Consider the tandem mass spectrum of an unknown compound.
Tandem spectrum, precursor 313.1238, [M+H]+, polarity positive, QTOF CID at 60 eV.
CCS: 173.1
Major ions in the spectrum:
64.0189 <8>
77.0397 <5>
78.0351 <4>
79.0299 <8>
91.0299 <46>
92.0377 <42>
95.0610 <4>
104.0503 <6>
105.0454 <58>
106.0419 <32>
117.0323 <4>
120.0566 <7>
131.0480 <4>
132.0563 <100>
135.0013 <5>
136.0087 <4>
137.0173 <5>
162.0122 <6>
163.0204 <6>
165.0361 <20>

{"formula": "C15H16N6S", "smiles": "Cc1nc(Sc2nnc(C3CC3)n2C2CC2)c2cc[nH]c2n1"}
